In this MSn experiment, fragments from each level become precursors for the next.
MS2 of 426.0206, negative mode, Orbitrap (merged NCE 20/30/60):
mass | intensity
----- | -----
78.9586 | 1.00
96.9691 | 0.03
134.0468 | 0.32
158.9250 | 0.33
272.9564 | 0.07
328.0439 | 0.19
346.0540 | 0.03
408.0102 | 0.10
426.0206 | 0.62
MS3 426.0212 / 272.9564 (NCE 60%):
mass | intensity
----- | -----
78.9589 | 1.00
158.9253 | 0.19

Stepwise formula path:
C10H14N5O10P2-, minus C5H7N5O gives C5H7O9P2-
Ion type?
[M-H]-
Which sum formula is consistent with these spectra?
C10H15N5O10P2
Can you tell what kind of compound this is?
Nucleosides, nucleotides, and analogues > Purine nucleotides > Purine ribonucleotides
Which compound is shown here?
Adenosine 5'-diphosphate
Structure, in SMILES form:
C1(O)C(COP(=O)(O)OP(=O)(O)O)OC(n2cnc3c(N)ncnc32)C1O
